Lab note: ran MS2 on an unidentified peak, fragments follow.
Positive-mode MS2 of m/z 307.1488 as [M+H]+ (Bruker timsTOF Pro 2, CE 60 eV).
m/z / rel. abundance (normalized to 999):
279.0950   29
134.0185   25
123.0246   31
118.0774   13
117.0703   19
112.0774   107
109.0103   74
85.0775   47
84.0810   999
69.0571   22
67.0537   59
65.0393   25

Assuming [M+H]+, subtracting the adduct gives 307.1488 - 1.0073 = 306.1415 Da for the neutral.
formula_candidates=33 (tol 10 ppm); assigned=C16H22N2O2S; error=+4.3 ppm; rdbe=7
Fragments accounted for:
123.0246 C7H7S+, loss of C9H16N2O2
112.0774 C6H10NO+, loss of C10H13NOS
109.0103 C6H5S+, loss of C10H18N2O2
85.0775 C4H9N2+, loss of C12H14O2S
84.0810 C5H10N+, loss of C11H13NO2S; tetrahydropyridinium (piperidine type)
67.0537 C5H7+, loss of C11H16N2O2S
Fragment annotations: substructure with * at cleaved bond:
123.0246 *C(*)Sc1ccccc1
112.0774 *CN1CCCCC1=O
109.0103 *Sc1ccccc1
It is 2-(2-oxopiperidin-1-yl)-N-[2-(phenylsulfanyl)propyl]acetamide, C16H22N2O2S; SMILES string CC(CNC(=O)CN1CCCCC1=O)Sc1ccccc1.
